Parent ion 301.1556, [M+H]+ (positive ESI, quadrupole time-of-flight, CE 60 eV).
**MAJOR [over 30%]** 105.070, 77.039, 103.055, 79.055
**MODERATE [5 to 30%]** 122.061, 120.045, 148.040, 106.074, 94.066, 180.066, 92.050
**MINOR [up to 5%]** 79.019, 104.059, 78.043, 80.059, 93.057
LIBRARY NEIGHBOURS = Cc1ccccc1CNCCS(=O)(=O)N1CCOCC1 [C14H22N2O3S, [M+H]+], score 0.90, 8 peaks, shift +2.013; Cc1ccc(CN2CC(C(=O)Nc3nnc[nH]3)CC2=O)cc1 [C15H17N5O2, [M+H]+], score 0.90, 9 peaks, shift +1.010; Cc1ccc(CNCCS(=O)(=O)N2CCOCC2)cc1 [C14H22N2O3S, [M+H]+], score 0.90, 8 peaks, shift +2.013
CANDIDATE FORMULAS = C17H20N2O3 (+3.1 ppm), C14H24ClF3O (+5.2 ppm), C12H20F4N2O2 (+7.4 ppm), C14H21F5O (-9.8 ppm); 32 CHNOPSFCl formulas within 10 ppm
FORMULA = C17H20N2O3
FRAGMENTS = 148.040 C8H6NO2+; 122.061 C7H8NO+; 120.045 C7H6NO+; 105.070 C8H9+; 103.055 C8H7+; 94.066 C6H8N+; 79.055 C6H7+; 77.039 C6H5+
SMILES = COC(=O)c1c(C)[nH]c(C(=O)NC(C)c2ccccc2)c1C
